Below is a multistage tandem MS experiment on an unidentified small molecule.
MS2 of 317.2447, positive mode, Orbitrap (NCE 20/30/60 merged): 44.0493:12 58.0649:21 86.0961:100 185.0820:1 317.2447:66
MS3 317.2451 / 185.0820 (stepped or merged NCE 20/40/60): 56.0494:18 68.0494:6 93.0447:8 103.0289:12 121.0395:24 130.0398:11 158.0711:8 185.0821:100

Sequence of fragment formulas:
C17H29N6+, minus C7H20N2 gives C10H9N4+
Adduct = [M+H]+
Formula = C17H28N6
Smiles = n12nc(CN(C)CCC)nc1nc(C)cc2N1CCCCCC1
Name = {[7-(AZEPAN-1-YL)-5-METHYL-[1,2,4]TRIAZOLO[1,5-A]PYRIMIDIN-2-YL]METHYL}(METHYL)PROPYLAMINE
